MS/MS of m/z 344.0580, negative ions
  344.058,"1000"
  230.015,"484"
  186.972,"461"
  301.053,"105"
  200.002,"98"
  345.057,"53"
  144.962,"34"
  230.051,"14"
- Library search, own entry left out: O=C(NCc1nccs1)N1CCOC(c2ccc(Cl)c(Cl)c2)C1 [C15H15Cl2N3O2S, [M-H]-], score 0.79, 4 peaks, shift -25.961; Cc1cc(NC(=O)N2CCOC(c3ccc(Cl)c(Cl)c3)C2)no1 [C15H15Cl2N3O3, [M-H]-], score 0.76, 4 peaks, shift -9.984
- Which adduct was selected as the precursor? [M-H]-
- Determine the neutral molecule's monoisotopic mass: 345.0647
- What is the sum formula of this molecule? C14H17Cl2N3O3
- Give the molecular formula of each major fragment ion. 301.053 C13H15Cl2N2O2-; 230.015 C10H10Cl2NO-; 186.972 C8H5Cl2O-; 144.962 C6H3Cl2-
- SMILES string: NC(=O)NC(=O)CCN1CCOC(c2ccc(Cl)c(Cl)c2)C1
- Instrument: Bruker timsTOF Pro 2
- CE: 20/40/60 eV combined
- Collision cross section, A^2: 177.8
